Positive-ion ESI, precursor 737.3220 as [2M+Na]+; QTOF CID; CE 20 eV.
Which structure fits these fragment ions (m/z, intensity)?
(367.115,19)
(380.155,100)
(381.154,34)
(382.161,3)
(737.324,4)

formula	C20H21F2N3O
